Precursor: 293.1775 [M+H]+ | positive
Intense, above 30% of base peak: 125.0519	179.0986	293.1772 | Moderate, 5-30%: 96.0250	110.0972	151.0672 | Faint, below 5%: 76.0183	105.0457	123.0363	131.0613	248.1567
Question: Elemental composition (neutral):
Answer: C15H21FN4O
Question: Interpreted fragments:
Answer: 179.0986 C10H12FN2+, 151.0672 C8H8FN2+, 125.0519 C6H6FN2+
Question: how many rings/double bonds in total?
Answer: 7
Question: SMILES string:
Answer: NC(=O)C1CCCN1C1CCN(c2ncccc2F)CC1
Question: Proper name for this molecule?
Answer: 1-[1-(3-fluoropyridin-2-yl)piperidin-4-yl]pyrrolidine-2-carboxamide
Question: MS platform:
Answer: Bruker timsTOF Pro 2
Question: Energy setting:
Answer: 20/40/60 eV combined
Question: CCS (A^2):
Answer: 163.5
